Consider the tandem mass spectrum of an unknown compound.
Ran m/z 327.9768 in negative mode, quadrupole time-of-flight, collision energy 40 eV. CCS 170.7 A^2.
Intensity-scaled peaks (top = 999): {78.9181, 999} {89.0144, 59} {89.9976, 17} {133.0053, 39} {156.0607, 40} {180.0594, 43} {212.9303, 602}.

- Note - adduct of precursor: [M-H]-
- Formula: C11H12BrN3O2S
- Notes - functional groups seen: amide, furan, aryl bromide
- Any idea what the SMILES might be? CC(C)Cc1nnc(NC(=O)c2ccc(Br)o2)s1
